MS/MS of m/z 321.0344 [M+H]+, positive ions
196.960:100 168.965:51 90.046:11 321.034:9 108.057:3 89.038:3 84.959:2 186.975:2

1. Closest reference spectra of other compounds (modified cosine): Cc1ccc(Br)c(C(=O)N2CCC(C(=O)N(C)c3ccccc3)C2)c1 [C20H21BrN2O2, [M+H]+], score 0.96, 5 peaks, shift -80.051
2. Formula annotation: C13H13BrN4O
3. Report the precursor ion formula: C13H14BrN4O+
4. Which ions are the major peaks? 196.960 C8H6BrO+; 168.965 C7H6Br+; 90.046 C7H6+
5. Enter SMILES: Cc1c(Br)cccc1C(=O)N1CC(n2nccn2)C1
6. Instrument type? Orbitrap ID-X
7. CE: merged NCE 20/30/60
